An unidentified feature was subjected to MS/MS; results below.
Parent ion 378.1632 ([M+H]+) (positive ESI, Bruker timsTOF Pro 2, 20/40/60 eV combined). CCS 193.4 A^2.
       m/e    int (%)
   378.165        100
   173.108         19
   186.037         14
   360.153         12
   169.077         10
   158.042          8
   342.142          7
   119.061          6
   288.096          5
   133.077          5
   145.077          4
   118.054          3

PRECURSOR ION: C19H22F2N3O3+
NEUTRAL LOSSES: H2O (water) to 360.153, H4O2 (two waters) to 342.142
FORMULA: C19H21F2N3O3
RDBE: 10
SMILES: O=C(Nc1ccccc1N1CCC(O)CC1)c1ccnc(OCC(F)F)c1
